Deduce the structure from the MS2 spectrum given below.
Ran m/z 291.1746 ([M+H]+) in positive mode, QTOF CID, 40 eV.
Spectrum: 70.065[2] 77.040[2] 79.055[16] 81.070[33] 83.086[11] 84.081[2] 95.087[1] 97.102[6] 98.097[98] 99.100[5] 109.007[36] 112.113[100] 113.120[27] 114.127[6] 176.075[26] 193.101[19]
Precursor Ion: C13H27N2O3S+
Fragments: 193.101 C7H17N2O2S+, 176.075 C7H14NO2S+, 112.113 C7H14N+, 98.097 C6H12N+, 81.070 C6H9+
Diagnostic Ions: 84.081 = tetrahydropyridinium (piperidine type)
Formula: C13H26N2O3S
Groups: alcohol; sulfonamide; piperidine
Smiles: C1CC(NS(=O)(=O)N2CC(C)CC(C)C2)CCC1O
